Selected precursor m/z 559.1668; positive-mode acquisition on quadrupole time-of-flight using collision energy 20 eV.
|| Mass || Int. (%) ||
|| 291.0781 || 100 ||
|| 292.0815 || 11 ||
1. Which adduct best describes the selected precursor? [2M+Na]+
2. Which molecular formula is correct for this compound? C12H16N2O3S
